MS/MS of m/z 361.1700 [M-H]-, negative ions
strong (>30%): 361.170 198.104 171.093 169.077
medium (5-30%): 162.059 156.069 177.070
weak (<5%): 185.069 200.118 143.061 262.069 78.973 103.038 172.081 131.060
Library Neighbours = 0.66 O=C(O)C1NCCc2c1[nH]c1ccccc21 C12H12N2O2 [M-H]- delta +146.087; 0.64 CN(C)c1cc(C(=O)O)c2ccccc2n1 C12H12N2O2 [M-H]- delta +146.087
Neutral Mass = 362.1776
Candidate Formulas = C17H28ClFN2O3 (+0.1 ppm), C18H26N4O2S (-1.0 ppm), C16H31N2O3PS (-5.6 ppm), C16H25F3N4S (+5.7 ppm), C15H25ClF2N6 (-6.8 ppm); 61 CHNOPSFCl formulas within 10 ppm
Formula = C18H26N4O2S
Fragments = 198.104 C12H12N3-; 171.093 C11H11N2-; 169.077 C11H9N2-; 162.059 C6H12NO2S-; 156.069 C10H8N2-
Smiles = O=S(=O)(N1CCCCCC1)N1CCC(c2nc3ccccc3[nH]2)CC1
Instrument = Bruker timsTOF Pro 2
Collision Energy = 40 eV
Ccs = 196.0
